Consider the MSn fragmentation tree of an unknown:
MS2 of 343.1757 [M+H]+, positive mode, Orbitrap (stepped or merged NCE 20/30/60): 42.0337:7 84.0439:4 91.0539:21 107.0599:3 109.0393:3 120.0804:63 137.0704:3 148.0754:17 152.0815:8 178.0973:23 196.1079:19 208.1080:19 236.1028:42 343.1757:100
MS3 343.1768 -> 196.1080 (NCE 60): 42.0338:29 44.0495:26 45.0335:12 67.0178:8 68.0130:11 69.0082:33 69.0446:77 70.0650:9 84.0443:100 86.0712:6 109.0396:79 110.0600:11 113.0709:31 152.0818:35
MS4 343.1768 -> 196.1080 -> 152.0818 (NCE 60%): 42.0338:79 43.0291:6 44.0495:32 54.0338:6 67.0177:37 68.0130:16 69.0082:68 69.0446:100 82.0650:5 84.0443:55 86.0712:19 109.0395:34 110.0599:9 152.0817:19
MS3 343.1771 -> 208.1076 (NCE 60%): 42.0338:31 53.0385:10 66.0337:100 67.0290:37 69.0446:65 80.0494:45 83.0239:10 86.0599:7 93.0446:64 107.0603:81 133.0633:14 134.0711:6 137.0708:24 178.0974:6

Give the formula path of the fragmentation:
C18H23N4O3+ -(C9H9NO)-> C9H14N3O2+ -(C2H4O)-> C7H10N3O+
C18H23N4O3+ -(C8H9NO)-> C10H14N3O2+
Anyone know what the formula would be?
C18H22N4O3
Which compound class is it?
Anilides
What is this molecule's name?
N-METHYL-2-[4-METHYL-2-(MORPHOLIN-4-YL)-6-OXO-1,6-DIHYDROPYRIMIDIN-1-YL]-N-PHENYLACETAMIDE
Proposed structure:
Cc1cc(=O)n(CC(=O)N(C)c2ccccc2)c(N2CCOCC2)n1
